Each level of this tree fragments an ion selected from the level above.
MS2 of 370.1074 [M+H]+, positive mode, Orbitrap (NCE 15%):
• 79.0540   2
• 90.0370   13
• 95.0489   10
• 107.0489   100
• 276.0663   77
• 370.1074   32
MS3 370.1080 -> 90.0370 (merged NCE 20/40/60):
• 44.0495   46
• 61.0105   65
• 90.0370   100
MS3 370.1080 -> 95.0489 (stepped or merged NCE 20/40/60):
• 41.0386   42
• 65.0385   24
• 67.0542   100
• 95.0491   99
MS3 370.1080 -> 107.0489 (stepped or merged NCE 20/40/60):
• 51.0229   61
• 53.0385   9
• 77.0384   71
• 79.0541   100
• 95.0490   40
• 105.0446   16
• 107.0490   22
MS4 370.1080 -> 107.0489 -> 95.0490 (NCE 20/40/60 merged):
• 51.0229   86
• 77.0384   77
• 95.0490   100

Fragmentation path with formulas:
C18H19F3NO2S+ -(C15H11F3O2)-> C3H8NS+
C18H19F3NO2S+ -(C12H12F3NOS)-> C6H7O+
C18H19F3NO2S+ -(C11H12F3NOS)-> C7H7O+ -(C)-> C6H7O+
Give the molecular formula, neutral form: C18H18F3NO2S. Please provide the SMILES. O=C(Cc1ccc(C(F)(F)F)cc1)N1CCSC(c2ccco2)CC1.
